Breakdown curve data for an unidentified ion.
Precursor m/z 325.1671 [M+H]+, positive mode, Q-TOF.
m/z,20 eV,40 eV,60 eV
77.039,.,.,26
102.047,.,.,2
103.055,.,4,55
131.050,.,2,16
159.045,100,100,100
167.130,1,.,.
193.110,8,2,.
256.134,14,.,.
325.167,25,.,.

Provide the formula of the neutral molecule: C18H20N4O2
Putative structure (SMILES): Cc1oc2ccccc2c1C(=O)N1CCCC(Cn2cncn2)C1
Library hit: 1-(2-methyl-1-benzofuran-3-carbonyl)-3-[(1H-1,2,4-triazol-1-yl)methyl]piperidine
